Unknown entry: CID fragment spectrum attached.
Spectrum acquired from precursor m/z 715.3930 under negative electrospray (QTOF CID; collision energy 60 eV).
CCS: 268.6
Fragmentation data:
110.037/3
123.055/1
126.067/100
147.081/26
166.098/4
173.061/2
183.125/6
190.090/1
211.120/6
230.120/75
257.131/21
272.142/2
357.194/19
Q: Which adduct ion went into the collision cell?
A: [2M-H]-
Q: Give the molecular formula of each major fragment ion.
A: 357.194 C19H25N4O3-; 230.120 C14H16NO2-; 183.125 C8H15N4O-; 147.081 C10H11O-; 126.067 C5H8N3O-
Q: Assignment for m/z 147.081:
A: C10H11O-
Q: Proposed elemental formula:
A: C19H26N4O3
Q: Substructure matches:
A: amide; phenol; tertiary amine; benzene ring
Q: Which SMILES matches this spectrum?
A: CN(C)Cc1nc(C(C)(C)NC(=O)C2CCCc3c(O)cccc32)no1
